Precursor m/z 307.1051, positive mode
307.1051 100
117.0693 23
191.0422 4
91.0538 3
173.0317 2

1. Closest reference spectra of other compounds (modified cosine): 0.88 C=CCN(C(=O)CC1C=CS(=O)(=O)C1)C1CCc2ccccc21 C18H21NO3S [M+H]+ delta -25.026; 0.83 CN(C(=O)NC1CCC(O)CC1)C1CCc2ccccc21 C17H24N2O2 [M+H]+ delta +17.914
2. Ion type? [M+H]+
3. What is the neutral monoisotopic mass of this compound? 306.0980
4. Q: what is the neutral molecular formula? C16H13F3N2O
5. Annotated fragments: 191.0422 C7H6F3N2O+; 117.0693 C9H9+
6. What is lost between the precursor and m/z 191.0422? C9H8
7. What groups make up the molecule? benzene ring, pyridine, trifluoromethyl
8. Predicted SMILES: FC(F)(F)c1ccc(C2=NC(Cc3ccccc3)CO2)nc1
9. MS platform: Orbitrap ID-X
10. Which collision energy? 15% (normalized)
